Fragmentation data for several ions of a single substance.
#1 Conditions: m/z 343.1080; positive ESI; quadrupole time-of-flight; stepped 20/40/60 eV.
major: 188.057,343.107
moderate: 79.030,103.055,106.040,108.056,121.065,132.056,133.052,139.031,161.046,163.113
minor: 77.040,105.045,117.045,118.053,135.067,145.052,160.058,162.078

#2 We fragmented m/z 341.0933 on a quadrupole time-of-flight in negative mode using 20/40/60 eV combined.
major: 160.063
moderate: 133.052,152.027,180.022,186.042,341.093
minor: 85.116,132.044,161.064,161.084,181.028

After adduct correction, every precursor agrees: 342.1007 from 343.1080 as [M+H]+; 342.1006 from 341.0933 as [M-H]-.
What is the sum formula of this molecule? C16H15ClN6O
Assigned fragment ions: from the [M-H]- precursor, 186.042 C8H4N5O-, 180.022 C9H7ClNO-, 160.063 C7H6N5-, 152.027 C8H7ClN-
Structure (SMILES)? Cc1ccc(Cl)cc1CNC(=O)Nc1cnn(-c2ncccn2)c1
